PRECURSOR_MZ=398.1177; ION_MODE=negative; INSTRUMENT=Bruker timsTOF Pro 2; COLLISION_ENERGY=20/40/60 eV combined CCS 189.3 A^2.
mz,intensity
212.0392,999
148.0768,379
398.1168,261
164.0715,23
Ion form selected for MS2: [M-H]-. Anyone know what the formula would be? C20H21N3O4S. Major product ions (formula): 212.0392 C9H10NO3S-, 148.0768 C9H10NO-. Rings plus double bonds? 12. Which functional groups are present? amide; aniline nitrogen; sulfonamide; benzene ring; pyridine. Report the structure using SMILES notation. O=S(=O)(Nc1ccc2[nH]c(CC)cc(=O)c2c1)c1cccc(C(=O)N(C)C)c1. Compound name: 3-[(2-ethyl-4-oxo-1,4-dihydroquinolin-6-yl)sulfamoyl]-N,N-dimethylbenzamide.
